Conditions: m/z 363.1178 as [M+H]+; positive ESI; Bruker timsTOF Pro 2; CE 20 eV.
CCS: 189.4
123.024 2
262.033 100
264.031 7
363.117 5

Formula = C18H19FN2O3S
Fragments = 262.033 C13H9FNO2S+
Groups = amide; benzene ring; thiophene; aryl fluoride
Smiles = C(=O)(Nc1cc(C)c(C(=O)NCC2CCOC2)s1)c1cccc(F)c1
Name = 5-(3-fluorobenzamido)-3-methyl-N-[(oxolan-3-yl)methyl]thiophene-2-carboxamide
